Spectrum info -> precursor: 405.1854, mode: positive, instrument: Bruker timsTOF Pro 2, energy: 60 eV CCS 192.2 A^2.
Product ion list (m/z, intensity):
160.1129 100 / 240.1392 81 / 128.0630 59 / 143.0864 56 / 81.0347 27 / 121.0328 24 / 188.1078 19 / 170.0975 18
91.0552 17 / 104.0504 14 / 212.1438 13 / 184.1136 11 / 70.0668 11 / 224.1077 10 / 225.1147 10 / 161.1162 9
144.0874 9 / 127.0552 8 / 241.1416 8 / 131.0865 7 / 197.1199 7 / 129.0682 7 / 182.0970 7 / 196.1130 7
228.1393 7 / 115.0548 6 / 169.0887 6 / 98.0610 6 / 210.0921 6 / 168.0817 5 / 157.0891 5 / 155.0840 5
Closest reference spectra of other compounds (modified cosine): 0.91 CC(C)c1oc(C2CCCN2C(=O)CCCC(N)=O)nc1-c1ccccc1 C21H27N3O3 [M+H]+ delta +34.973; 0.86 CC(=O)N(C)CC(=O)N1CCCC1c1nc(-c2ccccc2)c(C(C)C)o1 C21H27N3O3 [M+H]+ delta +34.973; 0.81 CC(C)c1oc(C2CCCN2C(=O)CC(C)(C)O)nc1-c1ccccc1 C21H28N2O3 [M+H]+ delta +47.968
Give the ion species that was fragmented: [M+H]+
Which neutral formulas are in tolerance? C21H28N2O4S (+2.8 ppm), C16H29ClN6O2S (+4.9 ppm), C19H20N10O (-10.0 ppm); 127 CHNOPSFCl formulas within 10 ppm
Composition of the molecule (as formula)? C21H28N2O4S
Label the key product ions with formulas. 240.1392 C16H18NO+, 188.1078 C12H14NO+, 160.1129 C11H14N+, 121.0328 C4H9O2S+, 81.0347 C5H5O+
Which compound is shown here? 4-methanesulfonyl-1-{2-[4-phenyl-5-(propan-2-yl)-1,3-oxazol-2-yl]pyrrolidin-1-yl}butan-1-one
In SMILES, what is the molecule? CC(C)c1oc(C2CCCN2C(=O)CCCS(C)(=O)=O)nc1-c1ccccc1
